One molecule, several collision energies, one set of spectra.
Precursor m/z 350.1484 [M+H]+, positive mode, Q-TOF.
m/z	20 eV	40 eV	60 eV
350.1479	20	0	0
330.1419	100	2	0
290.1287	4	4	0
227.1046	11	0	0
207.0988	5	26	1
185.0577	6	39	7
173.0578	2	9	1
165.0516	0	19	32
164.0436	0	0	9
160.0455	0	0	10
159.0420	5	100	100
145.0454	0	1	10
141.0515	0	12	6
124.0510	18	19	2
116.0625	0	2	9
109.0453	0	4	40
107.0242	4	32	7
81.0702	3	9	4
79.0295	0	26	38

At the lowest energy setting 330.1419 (C18H18F2N3O+) is the base peak; at the highest, 159.0420 (C8H6F3+) is.
{"formula": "C18H18F3N3O", "smiles": "O=C(NCC1(c2cccc(C(F)(F)F)c2)CCCC1)c1cnccn1"}
